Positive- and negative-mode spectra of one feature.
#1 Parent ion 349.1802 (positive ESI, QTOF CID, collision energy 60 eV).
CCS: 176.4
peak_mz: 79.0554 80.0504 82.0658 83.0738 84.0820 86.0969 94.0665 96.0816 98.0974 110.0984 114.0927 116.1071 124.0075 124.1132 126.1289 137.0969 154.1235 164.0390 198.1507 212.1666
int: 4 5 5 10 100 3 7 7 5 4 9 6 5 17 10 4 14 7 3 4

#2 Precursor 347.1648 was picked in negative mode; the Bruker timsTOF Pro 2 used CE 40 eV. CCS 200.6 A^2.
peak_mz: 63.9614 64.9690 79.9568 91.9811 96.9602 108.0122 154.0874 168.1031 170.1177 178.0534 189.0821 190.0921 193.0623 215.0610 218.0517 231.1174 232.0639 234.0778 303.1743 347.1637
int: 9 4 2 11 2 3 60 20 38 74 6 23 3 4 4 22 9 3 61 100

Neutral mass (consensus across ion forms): 348.1729 from 349.1802 as [M+H]+, 348.1721 from 347.1648 as [M-H]-
Question: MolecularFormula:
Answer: C15H28N2O5S
Question: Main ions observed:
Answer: from the [M-H]- precursor, 303.1743 C14H27N2O3S-, 190.0921 C8H16NO2S-, 178.0534 C6H12NO3S-, 170.1177 C9H16NO2-, 154.0874 C8H12NO2-
Question: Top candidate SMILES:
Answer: CC1(C)CN(S(=O)(=O)N2CCCC(C(C)(C)C(=O)O)C2)CCO1
